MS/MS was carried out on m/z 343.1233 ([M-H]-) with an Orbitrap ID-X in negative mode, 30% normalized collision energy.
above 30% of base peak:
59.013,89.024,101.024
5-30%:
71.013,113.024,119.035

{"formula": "C12H24O11", "smiles": "OCC(O)C(O)C(OC1OC(CO)C(O)C(O)C1O)C(O)CO", "reported_from": "Helianthus annuus"}
